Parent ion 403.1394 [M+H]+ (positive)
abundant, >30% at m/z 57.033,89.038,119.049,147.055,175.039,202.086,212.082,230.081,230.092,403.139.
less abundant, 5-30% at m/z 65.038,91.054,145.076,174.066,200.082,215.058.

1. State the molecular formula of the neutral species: C22H18N4O4
2. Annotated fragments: 230.081 C13H12NO3+, 212.082 C12H10N3O+, 175.039 C10H7O3+
3. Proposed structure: COc1cccc2cc(C(=O)N3CC(n4nc(-c5ccncc5)ccc4=O)C3)oc12
4. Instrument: Orbitrap ID-X, MSn scans merged into one pseudo-MS2
5. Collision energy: merged NCE 20/30/40/60
